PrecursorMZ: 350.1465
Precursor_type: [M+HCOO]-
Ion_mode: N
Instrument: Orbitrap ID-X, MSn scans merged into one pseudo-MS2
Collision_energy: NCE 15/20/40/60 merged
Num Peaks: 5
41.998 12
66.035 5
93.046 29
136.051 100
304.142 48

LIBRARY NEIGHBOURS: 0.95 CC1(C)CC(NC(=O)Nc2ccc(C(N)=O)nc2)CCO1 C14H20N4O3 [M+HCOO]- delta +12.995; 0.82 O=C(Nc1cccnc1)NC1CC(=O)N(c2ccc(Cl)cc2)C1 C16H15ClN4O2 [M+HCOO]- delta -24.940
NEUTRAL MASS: 305.1488
FORMULA: C14H19N5O3
PRECURSOR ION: C15H20N5O5-
GROUPS: amide; urea; pyridine; pyrrolidine
SMILES: CCC(=O)N1CCC(NC(=O)Nc2ccc(C(N)=O)nc2)C1
NAME: 5-{[(1-propanoylpyrrolidin-3-yl)carbamoyl]amino}pyridine-2-carboxamide
